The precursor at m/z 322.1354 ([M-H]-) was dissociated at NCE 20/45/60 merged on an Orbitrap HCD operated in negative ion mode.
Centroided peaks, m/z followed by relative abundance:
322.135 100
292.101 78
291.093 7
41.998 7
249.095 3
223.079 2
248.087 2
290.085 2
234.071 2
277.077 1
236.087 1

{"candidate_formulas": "C19H18FN3O (-2.2 ppm), C8H20F3N5O5 (+3.2 ppm), C14H21N5O2S (+3.3 ppm), C10H21N5O7 (-4.4 ppm); 18 CHNOPSFCl formulas within 5 ppm", "formula": "C19H18FN3O", "fragments": "292.101 C18H13FN2O-; 291.093 C18H12FN2O-; 41.998 CNO-", "diagnostic_ions": "41.998 = cyanate", "class": "Organoheterocyclic compounds > Indoles and derivatives > Indoles", "smiles": "CNCc1ccc(-c2[nH]c3cc(F)cc4c3c2CCNC4=O)cc1", "name": "Rucaparib"}
